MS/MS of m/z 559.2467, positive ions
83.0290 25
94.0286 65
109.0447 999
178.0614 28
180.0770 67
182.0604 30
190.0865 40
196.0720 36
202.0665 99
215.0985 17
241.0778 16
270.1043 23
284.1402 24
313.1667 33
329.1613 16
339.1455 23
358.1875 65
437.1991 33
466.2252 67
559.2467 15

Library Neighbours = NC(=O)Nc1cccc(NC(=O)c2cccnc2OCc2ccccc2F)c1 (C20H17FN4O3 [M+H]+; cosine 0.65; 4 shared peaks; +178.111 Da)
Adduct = [M+H]+
Neutral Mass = 558.2391
Candidate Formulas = C30H31FN6O4 (+0.6 ppm), C35H36F2O2S (-1.8 ppm), C31H27FN10 (-1.8 ppm), C15H40Cl2N10O8 (-2.4 ppm); 231 CHNOPSFCl formulas within 5 ppm
Formula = C30H31FN6O4
Fragments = 466.2252 C25H29FN5O3+, 180.0770 C8H10N3O2+, 109.0447 C7H6F+
Smiles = COc1c(C)cc(NC(=O)c2nn(Cc3ccc(F)cc3)c3c2CN(C(=O)c2ccc[nH]2)CC3(C)C(N)=O)cc1C
Instrument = Orbitrap ID-X
Collision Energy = merged NCE 20/30/60
